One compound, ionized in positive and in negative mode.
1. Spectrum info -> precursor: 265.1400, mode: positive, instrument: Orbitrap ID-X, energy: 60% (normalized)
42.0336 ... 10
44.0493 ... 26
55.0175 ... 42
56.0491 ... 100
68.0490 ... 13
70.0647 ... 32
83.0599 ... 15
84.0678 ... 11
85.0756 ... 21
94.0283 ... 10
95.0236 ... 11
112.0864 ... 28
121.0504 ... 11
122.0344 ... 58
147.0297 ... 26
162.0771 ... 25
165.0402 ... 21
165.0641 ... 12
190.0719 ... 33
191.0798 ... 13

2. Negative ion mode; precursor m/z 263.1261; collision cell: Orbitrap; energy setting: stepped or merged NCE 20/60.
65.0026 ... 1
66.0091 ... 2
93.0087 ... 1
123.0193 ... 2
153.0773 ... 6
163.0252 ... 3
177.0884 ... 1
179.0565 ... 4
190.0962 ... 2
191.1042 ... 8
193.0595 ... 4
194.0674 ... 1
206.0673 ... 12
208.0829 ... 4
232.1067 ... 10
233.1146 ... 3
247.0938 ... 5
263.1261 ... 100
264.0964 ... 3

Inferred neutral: 264.1327 from 265.1400 as [M+H]+; 264.1334 from 263.1261 as [M-H]-
Question: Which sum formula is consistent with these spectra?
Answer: C11H16N6O2
Question: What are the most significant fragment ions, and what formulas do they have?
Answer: from the [M+H]+ precursor, 190.0719 C8H8N5O+, 147.0297 C6H3N4O+, 70.0647 C4H8N+, 56.0491 C3H6N+, 44.0493 C2H6N+
Question: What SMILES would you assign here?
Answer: COCc1cc(=O)n2[nH]c(N3CCNCC3)nc2n1
